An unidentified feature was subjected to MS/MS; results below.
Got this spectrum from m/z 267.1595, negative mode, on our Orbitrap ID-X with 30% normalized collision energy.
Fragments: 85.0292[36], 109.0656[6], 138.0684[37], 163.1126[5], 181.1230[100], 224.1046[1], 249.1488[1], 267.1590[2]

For [M-H]- the neutral molecule weighs 267.1595 + 1.0073 = 268.1668.
6 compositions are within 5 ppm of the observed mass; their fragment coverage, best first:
C15H24O4 -2.5 ppm, 100%
C9H25N4O3P +1.3 ppm, 96%
C8H21FN6O3 +3.2 ppm, 96%
Since C15H24O4 explains more fragment intensity than any rival, it was chosen (-2.5 ppm, RDBE 4).
Working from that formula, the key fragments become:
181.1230 C11H17O2-, loss of C4H6O2
163.1126 C11H15O-, loss of C4H8O3
138.0684 C8H10O2-, loss of C7H13O2
109.0656 C7H9O-, loss of C8H14O3
85.0292 C4H5O2-, loss of C11H18O2
Our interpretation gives Acoric acid (C15H24O4): CC(C)C(=O)C1(C(C)CC(=O)O)CCC(C)C(=O)C1
Which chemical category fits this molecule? Monoterpenoids
Which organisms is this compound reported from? Solanum lycopersicum
